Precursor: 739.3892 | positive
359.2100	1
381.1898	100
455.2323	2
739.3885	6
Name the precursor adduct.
[2M+Na]+
Neutral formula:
C19H26N4O3
Compute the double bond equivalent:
9
Instrument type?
Bruker timsTOF Pro 2
Which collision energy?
stepped 20/40/60 eV
CCS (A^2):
275.9
